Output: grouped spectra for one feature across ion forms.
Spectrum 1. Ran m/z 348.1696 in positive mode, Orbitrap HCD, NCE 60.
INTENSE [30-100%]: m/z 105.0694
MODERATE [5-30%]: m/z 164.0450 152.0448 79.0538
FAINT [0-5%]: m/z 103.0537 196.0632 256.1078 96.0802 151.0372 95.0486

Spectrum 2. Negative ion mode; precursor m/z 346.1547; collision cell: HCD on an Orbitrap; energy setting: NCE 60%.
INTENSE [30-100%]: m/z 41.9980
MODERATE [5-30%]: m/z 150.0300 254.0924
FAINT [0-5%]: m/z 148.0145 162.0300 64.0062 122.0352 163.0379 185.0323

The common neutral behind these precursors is 347.1623 from 348.1696 as [M+H]+, 347.1620 from 346.1547 as [M-H]-.
formula	C21H21N3O2
fragments	from the [M-H]- precursor, 254.0924 C14H12N3O2-, 150.0300 C6H4N3O2-, 148.0145 C6H2N3O2-, 41.9980 CNO-
smiles	C1C2=C(C(=O)N1CCc1ccccc1)C(c1ccccc1C)NC(=O)N2
